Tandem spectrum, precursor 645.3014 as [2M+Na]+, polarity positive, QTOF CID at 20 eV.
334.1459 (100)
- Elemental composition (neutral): C16H25NO3S
- Which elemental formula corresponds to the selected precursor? C32H50N2NaO6S2+
- Annotate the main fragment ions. 334.1459 C16H25NNaO3S+
